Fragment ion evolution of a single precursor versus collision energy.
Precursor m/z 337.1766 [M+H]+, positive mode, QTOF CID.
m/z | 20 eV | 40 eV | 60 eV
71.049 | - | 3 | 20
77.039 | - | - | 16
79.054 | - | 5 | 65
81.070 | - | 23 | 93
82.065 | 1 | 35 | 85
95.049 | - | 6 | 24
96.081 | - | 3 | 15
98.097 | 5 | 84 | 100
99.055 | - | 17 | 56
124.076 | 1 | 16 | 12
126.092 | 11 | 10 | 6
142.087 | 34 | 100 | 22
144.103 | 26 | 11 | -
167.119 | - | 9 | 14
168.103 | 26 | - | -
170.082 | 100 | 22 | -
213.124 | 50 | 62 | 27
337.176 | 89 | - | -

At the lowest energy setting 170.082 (C8H12NO3+) is the base peak; at the highest, 98.097 (C6H12N+) is.
1. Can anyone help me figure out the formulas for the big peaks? 213.124 C10H17N2O3+, 170.082 C8H12NO3+, 168.103 C9H14NO2+, 167.119 C9H15N2O+, 144.103 C7H14NO2+, 142.087 C7H12NO2+, 126.092 C7H12NO+, 124.076 C7H10NO+
2. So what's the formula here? C17H24N2O5
3. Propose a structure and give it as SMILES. COc1ccc(OCCNC(=O)N2CCC(C)(C(=O)O)CC2)cc1
